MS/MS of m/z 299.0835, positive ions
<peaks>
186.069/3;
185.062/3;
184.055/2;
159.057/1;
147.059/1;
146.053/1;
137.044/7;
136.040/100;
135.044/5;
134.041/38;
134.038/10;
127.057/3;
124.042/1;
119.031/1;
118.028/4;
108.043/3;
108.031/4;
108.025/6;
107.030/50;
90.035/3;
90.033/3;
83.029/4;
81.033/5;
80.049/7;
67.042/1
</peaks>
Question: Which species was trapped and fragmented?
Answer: [M+H]+
Question: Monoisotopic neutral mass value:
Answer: 298.0754
Question: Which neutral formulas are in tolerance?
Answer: C16H11FN2O3 (+2.9 ppm), C13H16Cl2N4 (+3.4 ppm), C10H20Cl2N4S (-7.9 ppm); 53 CHNOPSFCl formulas within 10 ppm
Question: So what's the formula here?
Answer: C16H11FN2O3
Question: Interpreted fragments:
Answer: 134.041 C8H5FN+; 107.030 C7H4F+; 80.049 C5H6N+
Question: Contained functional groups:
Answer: lactam; nitrile; benzene ring; aryl fluoride
Question: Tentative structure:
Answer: N#Cc1ccc(F)cc1COc1cccc2c1NC(=O)CO2
Question: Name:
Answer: 4-fluoro-2-{[(3-oxo-3,4-dihydro-2H-1,4-benzoxazin-5-yl)oxy]methyl}benzonitrile
Question: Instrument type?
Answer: Bruker timsTOF Pro 2
Question: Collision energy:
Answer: 60 eV
Question: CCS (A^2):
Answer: 158.2
